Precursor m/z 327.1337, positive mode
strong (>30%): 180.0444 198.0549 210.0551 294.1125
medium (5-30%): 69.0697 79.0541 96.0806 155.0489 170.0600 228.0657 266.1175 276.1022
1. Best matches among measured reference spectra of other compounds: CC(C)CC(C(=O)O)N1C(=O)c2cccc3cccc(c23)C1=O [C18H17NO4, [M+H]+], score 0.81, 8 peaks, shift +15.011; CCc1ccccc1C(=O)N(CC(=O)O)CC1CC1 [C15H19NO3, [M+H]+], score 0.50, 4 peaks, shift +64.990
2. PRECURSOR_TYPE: [M+H]+
3. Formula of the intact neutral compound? C18H18N2O4
4. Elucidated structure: O=C(CCCCCN1C(=O)c2cccc3cccc(c23)C1=O)NO
5. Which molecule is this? scriptaid
6. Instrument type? Orbitrap ID-X, MSn scans merged into one pseudo-MS2
7. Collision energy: NCE 15/20/40/60 merged
